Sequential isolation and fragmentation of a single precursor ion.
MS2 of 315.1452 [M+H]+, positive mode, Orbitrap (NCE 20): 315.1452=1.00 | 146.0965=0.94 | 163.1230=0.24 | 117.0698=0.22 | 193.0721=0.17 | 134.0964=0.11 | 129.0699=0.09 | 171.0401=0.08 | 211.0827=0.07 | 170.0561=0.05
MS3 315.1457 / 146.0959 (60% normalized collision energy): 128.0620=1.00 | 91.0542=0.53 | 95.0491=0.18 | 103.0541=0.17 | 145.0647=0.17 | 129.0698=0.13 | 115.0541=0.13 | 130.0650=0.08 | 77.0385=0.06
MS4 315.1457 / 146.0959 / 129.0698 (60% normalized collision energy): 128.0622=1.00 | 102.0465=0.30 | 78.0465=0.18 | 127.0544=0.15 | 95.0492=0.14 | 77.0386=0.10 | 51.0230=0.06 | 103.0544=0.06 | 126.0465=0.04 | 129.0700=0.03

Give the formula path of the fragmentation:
C16H19N4O3+, minus C6H7N3O3 gives C10H12N+, minus H3N gives C10H9+
- Neutral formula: C16H18N4O3
- Propose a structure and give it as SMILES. Cn1c(=O)[nH]cc(C(=O)N2CC(N)C(c3ccccc3)C2)c1=O
- Molecule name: 5-[(3S,4R)-3-amino-4-phenylpyrrolidine-1-carbonyl]-3-methyl-1,2,3,4-tetrahydropyrimidine-2,4-dione
